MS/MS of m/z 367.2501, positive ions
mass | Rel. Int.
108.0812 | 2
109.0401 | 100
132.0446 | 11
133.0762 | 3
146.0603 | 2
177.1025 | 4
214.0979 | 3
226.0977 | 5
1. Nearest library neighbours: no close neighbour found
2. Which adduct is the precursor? [M+H]+
3. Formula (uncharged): C22H30N4O
4. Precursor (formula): C22H31N4O+
5. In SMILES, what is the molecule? C1(n2ncc(C(=O)Nc3cccc4c3CN(CC(C)C)C4)c2C)CCCC1
6. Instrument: Bruker timsTOF Pro 2
7. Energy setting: 60 eV
8. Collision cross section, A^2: 204.6
